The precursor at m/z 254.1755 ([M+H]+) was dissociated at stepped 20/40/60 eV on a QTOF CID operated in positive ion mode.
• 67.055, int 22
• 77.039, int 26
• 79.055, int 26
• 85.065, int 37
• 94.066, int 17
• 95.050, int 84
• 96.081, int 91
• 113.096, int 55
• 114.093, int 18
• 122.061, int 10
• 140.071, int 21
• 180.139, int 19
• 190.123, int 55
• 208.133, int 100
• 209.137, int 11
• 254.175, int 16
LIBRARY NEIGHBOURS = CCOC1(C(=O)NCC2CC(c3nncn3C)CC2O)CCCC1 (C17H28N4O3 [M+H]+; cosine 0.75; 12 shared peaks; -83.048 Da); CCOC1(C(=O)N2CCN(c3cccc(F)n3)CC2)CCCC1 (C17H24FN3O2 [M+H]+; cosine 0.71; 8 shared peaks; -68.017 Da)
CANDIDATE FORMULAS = C14H23NO3 (+1.7 ppm), C11H24FNO4 (-2.8 ppm), C12H20FN5 (-8.1 ppm); 8 CHNOPSFCl formulas within 10 ppm
FORMULA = C14H23NO3
FRAGMENTS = 208.133 C12H18NO2+, 190.123 C12H16NO+, 113.096 C7H13O+, 96.081 C6H10N+, 95.050 C6H7O+
GROUPS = amide; alcohol; pyrrolidine
SMILES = CCOC1(C(=O)N2CC(O)C3(CC3)C2)CCCC1
NAME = 5-(1-ethoxycyclopentanecarbonyl)-5-azaspiro[2.4]heptan-7-ol
